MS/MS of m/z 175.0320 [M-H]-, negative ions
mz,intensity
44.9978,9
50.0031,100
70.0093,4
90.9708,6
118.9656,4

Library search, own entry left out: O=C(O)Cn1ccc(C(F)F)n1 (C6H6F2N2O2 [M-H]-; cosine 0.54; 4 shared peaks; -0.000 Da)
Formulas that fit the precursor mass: C11H9Cl (0.0 ppm), C6H6F2N2O2 (-2.6 ppm), C9H5FN2O (+3.9 ppm)
What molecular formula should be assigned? C6H6F2N2O2
Which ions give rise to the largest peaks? 44.9978 CHO2-
What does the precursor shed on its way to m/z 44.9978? C5H4F2N2
Count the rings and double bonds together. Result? 4
What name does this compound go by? 1-(difluoromethyl)-3-methyl-1H-pyrazole-5-carboxylic acid
Inferred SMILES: O=C(O)c1cc(C)nn1C(F)F
Instrument: Orbitrap ID-X
CE: NCE 60%
